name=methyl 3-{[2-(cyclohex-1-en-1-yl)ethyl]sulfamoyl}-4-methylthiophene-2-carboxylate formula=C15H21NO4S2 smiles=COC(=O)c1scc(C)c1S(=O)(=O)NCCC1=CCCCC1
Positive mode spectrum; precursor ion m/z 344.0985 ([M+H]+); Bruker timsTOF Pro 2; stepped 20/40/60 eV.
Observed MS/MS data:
strong (>30%): 218.979 109.102
medium (5-30%): 344.100 312.073 248.005 236.005 215.978 203.979 155.017 139.993 111.998
weak (<5%): 185.968 82.067 81.071 67.055
Collision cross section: 243.8
